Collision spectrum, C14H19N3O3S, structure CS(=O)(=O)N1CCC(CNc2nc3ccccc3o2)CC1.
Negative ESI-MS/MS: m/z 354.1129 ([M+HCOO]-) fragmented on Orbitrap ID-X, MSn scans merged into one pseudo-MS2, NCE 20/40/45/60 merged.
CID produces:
s [above 30% of base peak]: m/z 132.032 [C7H4N2O-]	133.040 [C7H5N2O-]	230.129 [C13H16N3O-]	308.106 [C14H18N3O3S-]
m [5-30%]: m/z 75.962 [CO2S-]
